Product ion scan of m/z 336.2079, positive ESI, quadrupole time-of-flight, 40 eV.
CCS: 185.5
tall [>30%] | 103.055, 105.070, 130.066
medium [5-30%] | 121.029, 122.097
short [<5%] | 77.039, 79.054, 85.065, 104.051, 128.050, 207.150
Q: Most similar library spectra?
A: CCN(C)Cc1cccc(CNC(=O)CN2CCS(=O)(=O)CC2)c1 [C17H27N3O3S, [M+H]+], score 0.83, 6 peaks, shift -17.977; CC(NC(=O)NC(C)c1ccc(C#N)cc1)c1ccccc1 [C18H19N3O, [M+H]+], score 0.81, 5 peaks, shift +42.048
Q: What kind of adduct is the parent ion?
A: [M+H]+
Q: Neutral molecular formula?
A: C21H25N3O
Q: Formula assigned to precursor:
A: C21H26N3O+
Q: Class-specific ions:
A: 77.039 = phenyl
Q: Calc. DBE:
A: 11
Q: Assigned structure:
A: CCN(CC(=O)NCCc1ccccc1)C(C)c1ccc(C#N)cc1
